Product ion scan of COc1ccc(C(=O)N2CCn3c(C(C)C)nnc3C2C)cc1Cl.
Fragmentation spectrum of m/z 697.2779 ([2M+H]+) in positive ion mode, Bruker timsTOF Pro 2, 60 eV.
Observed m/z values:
strong (>30%): 349.143 [C17H22ClN4O2+] 169.005 [C8H6ClO2+]
medium (5-30%): 138.102 [C7H12N3+]
weak (<5%): 212.046
CCS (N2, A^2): 257.0
